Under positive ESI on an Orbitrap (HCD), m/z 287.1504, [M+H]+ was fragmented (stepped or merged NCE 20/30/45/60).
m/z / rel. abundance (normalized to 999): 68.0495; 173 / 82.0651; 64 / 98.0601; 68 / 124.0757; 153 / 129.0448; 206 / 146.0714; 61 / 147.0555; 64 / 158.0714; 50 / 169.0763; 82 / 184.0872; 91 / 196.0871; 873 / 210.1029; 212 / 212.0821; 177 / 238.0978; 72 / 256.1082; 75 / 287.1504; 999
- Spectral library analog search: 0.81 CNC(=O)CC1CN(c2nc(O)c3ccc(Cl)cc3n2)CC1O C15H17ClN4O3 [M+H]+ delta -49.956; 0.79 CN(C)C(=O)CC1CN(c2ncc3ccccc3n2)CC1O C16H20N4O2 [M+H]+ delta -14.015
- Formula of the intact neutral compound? C15H18N4O2
- Annotated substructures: amide; alcohol; benzene ring; pyrrolidine; pyrimidine
- SMILES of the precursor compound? n1cc2ccccc2nc1N1CC(O)C(CC(=O)NC)C1
